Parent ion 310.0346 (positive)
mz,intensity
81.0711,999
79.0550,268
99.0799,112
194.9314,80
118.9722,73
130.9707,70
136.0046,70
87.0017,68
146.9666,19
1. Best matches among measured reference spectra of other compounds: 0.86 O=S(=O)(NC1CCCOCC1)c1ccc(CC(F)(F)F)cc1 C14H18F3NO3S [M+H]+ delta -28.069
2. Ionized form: [M+H]+
3. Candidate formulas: C8H9ClFN5O5 (-1.0 ppm), C10H8FN7S2 (+2.1 ppm), C7H16ClNO8S (-3.9 ppm), C11H16ClNO3S2 (+4.2 ppm), C6H14ClF2N5OS2 (-7.5 ppm); 72 CHNOPSFCl formulas within 10 ppm
4. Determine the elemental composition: C11H16ClNO3S2
5. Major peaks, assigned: 130.9707 C5H4ClS+; 118.9722 C4H4ClS+; 99.0799 C6H11O+; 81.0711 C6H9+; 79.0550 C6H7+
6. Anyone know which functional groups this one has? sulfonamide, thiophene, aryl chloride
7. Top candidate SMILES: Cc1cc(S(=O)(=O)NC2CCCOCC2)sc1Cl
8. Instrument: Bruker timsTOF Pro 2
9. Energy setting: 40 eV
